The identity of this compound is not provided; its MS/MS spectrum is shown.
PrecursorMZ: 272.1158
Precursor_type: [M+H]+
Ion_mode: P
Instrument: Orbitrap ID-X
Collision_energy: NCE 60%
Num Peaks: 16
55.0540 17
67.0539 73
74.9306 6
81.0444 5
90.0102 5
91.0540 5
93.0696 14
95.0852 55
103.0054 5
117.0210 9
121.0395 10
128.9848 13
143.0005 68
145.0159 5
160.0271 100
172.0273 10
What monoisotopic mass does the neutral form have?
271.1088
Loss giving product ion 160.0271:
C7H12O
Which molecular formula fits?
C12H18ClN3O2
Detected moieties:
alcohol, methoxy, aniline nitrogen, pyrimidine, aryl chloride
Tentative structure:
COc1ncc(Cl)c(NCC2(O)CCCCC2)n1
